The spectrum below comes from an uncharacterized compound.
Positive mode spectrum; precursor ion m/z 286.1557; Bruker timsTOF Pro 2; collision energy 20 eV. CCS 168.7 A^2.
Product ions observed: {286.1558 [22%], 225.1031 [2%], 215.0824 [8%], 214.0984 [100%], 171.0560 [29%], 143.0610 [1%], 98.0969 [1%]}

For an [M+H]+ ion, the uncharged species has mass 286.1557 - 1.0073 = 285.1484 Da.
Q: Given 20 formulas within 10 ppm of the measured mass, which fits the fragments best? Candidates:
C7H21FN7O2P +2.1 ppm, 100%
C16H19N3O2 +2.4 ppm, 100%
C14H24NO3P -3.4 ppm, 100%
C15H24ClNO2 -4.0 ppm, 100%
C8H23N5O4S +4.7 ppm, 100%
Tied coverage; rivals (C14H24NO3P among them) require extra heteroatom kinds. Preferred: C16H19N3O2, +2.4 ppm, RDBE 9.
Reading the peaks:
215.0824 C12H11N2O2+, loss of C4H9N
214.0984 C12H12N3O+, loss of C4H8O
171.0560 C10H7N2O+, loss of C6H13NO
Likely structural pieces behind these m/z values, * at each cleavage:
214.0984 *CCN(*)C(=O)c1cccc(-n2cccn2)c1
171.0560 *C(=O)c1cccc(-n2cccn2)c1
Formula C16H19N3O2 - structure O=C(c1cccc(-n2cccn2)c1)N1CCOCC1(C)C.
Exact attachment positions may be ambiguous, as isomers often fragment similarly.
